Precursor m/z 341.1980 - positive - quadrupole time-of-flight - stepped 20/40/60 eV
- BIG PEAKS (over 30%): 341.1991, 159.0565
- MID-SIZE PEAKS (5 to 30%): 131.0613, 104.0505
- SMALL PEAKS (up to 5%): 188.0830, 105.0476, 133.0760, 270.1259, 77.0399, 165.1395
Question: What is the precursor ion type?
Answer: [M+H]+
Question: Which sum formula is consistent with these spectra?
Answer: C19H24N4O2
Question: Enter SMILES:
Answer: Cc1cn2ccc(C(=O)N3CCCC(C(=O)NCC4CC4)C3)cc2n1
